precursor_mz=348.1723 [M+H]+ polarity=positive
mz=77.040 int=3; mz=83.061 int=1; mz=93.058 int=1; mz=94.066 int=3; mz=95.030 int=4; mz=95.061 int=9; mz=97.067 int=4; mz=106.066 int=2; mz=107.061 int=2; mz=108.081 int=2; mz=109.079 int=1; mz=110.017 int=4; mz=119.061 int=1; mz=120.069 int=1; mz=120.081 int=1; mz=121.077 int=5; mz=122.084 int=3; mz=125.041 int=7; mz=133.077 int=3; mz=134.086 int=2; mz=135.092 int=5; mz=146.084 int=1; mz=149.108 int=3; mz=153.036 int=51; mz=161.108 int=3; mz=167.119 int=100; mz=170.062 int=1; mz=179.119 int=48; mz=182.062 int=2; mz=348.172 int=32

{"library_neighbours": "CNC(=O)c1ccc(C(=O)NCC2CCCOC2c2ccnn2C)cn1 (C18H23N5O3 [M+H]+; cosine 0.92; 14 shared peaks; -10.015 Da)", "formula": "C18H22FN3O3", "fragments": "153.036 C8H6FO2+; 125.041 C7H6FO+; 95.030 C6H4F+", "smiles": "c1ccc(C(=O)NCC2CCCOC2c2ccnn2C)c(F)c1OC", "name": "2-fluoro-3-methoxy-N-{[(2R,3S)-2-(1-methyl-1H-pyrazol-5-yl)oxan-3-yl]methyl}benzamide", "instrument": "Bruker timsTOF Pro 2", "collision_energy": "stepped 20/40/60 eV", "ccs": "180.9"}
